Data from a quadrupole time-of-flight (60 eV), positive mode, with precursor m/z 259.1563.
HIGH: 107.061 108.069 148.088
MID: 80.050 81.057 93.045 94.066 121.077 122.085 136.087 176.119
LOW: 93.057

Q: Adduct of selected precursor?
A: [M+H]+
Q: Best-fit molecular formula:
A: C14H18N4O
Q: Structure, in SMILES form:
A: c1(N2CCCC2c2cc(C)on2)cc(C)nc(C)n1
